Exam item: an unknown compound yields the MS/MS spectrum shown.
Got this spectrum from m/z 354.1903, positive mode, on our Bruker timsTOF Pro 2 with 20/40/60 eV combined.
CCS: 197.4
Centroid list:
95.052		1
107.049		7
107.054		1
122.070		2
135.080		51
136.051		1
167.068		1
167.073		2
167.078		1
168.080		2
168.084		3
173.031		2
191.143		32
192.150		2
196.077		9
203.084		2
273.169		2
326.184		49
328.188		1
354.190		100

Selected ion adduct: [M+Na]+
Molecular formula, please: C17H25N5O2
Annotated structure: CC(C)COc1ccc(C(C)(C)C(=O)N(C)Cc2nnn[nH]2)cc1
Exam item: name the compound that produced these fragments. N,2-dimethyl-2-[4-(2-methylpropoxy)phenyl]-N-[(1H-1,2,3,4-tetrazol-5-yl)methyl]propanamide
